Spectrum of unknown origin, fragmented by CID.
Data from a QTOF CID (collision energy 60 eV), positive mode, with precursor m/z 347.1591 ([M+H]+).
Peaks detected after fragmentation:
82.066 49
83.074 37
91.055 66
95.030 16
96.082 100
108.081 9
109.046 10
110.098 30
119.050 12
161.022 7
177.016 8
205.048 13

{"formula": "C16H21F3N2O3", "smiles": "CC(=O)NC1CCN(CCOc2ccc(OC(F)(F)F)cc2)CC1", "name": "N-(1-{2-[4-(trifluoromethoxy)phenoxy]ethyl}piperidin-4-yl)acetamide"}
